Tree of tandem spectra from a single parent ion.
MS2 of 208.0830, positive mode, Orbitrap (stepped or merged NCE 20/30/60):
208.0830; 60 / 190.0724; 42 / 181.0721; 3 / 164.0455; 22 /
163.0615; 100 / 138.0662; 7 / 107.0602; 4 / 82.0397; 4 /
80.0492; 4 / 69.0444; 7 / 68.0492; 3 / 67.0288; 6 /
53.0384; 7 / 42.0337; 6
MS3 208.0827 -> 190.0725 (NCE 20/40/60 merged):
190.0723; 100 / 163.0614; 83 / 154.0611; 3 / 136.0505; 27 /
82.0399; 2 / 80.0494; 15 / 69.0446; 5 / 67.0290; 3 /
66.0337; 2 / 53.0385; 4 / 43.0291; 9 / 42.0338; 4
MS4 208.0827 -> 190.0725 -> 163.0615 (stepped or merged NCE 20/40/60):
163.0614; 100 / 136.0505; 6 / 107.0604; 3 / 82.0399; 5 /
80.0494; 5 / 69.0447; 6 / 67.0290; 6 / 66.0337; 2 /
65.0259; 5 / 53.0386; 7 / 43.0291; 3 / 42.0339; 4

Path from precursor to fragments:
C8H10N5O2+ -(H2O)-> C8H8N5O+ -(CHN)-> C7H7N4O+
- Ion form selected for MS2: [M+H]+
- Determine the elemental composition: C8H9N5O2
- Structure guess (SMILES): OC(=O)c1c(C)nn(C)c1-n1cncn1
- Which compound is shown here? 1,3-dimethyl-5-(1H-1,2,4-triazol-1-yl)-1H-pyrazole-4-carboxylic acid
